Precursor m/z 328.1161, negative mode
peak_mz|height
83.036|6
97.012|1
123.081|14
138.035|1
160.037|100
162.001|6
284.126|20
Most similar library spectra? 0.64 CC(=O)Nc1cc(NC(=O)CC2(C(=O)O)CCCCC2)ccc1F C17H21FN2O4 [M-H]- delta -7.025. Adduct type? [M-H]-. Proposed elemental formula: C16H18F3NO3. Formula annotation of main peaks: 284.126 C15H17F3NO-; 160.037 C7H5F3N-; 123.081 C8H11O-. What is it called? (1-{2-oxo-2-[4-(trifluoromethyl)anilino]ethyl}cyclopentyl)acetic acid. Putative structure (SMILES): O=C(O)CC1(CC(=O)Nc2ccc(C(F)(F)F)cc2)CCCC1. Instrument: Orbitrap ID-X. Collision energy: NCE 60%.
